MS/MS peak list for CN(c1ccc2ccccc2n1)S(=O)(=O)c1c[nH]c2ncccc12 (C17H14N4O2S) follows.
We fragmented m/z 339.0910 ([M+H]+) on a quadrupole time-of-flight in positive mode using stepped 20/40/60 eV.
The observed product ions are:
mz,intensity,formula
90.0344,4,
102.0470,4,
117.0453,13,C7H5N2+
128.0499,23,C9H6N+
129.0578,84,C9H7N+
130.0655,64,C9H8N+
133.0401,38,
144.0687,7,C9H8N2+
157.0765,28,C10H9N2+
158.0840,42,C10H10N2+
159.0920,97,C10H11N2+
181.0070,14,C7H5N2O2S+
260.1057,7,
275.1299,24,
339.0918,100,C17H15N4O2S+
